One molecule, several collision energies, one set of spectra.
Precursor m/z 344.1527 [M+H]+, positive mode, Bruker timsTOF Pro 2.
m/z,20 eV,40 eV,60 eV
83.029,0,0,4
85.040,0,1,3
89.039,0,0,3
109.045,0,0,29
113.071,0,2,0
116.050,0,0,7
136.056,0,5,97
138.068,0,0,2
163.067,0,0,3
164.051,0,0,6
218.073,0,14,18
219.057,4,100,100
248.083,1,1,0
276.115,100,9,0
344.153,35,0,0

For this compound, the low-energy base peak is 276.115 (C14H15FN3O2+) and the high-energy base peak is 219.057 (C11H8FN2O2+).
Fragments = 276.115 C14H15FN3O2+; 219.057 C11H8FN2O2+; 218.073 C11H9FN3O+; 109.045 C7H6F+
Formula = C17H18FN5O2
Smiles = c1(F)ccc(C)cc1-n1cc(O)c(C(=O)NCCCn2ccnc2)n1
